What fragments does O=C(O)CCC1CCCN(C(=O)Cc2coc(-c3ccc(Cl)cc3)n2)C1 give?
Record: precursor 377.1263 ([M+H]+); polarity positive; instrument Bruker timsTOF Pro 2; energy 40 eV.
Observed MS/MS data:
MAJOR [above 30% of base peak]:
140.1079 [C8H14NO+]; 96.0819 [C6H10N+]; 220.0174 [C11H7ClNO2+]; 158.1183 [C8H16NO2+]; 137.0161
MODERATE [5-30%]:
192.0218 [C10H7ClNO+]; 164.0272 [C9H7ClN+]; 138.9955; 240.1237; 138.0922 [C8H12NO+]; 95.0863 [C7H11+]; 377.1289 [C19H22ClN2O4+]; 123.0816 [C8H11O+]
MINOR [below 5%]:
166.0877 [C9H12NO2+]; 102.0473; 111.0010 [C6H4Cl+]; 249.0433 [C12H10ClN2O2+]
Ion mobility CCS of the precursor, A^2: 191.0
